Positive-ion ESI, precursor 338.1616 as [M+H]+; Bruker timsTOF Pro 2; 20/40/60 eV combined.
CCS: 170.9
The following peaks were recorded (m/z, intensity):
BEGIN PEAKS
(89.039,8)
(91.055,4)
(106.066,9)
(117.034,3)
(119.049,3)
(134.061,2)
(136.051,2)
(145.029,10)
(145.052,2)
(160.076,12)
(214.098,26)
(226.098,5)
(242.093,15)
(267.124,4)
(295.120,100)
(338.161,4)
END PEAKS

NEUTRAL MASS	337.1539
PRECURSOR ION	C18H20N5O2+
FRAGMENTS	295.120 C16H15N4O2+, 242.093 C13H12N3O2+, 214.098 C12H12N3O+
DIAGNOSTIC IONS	91.055 = benzyl/tropylium
FORMULA	C18H19N5O2
RDBE	12
GROUPS	amide, lactam, nitrile, benzene ring, pyrazole
SMILES	Cc1cc(NC(=O)C2CN(C)C(=O)c3ccccc32)nn1CCC#N
NAME	N-[1-(2-cyanoethyl)-5-methyl-1H-pyrazol-3-yl]-2-methyl-1-oxo-1,2,3,4-tetrahydroisoquinoline-4-carboxamide
